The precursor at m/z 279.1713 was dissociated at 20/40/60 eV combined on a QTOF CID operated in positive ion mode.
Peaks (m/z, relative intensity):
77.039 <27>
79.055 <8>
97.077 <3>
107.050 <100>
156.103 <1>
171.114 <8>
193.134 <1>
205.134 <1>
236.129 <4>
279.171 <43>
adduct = [M+H]+
formula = C15H22N2O3
smiles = CCOCC(=O)N1CCN(Cc2cccc(O)c2)CC1
